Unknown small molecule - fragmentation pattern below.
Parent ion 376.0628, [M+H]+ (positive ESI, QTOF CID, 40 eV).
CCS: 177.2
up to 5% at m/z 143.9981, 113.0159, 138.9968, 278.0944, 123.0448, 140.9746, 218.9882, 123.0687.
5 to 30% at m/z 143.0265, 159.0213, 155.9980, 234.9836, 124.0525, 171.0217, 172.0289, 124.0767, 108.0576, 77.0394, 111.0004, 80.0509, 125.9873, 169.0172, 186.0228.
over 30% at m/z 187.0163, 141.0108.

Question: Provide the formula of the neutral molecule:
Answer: C15H18ClNO6S
Question: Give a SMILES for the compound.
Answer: COc1cc(OC)c(S(=O)(=O)N2C3CCC2C(C(=O)O)C3)cc1Cl
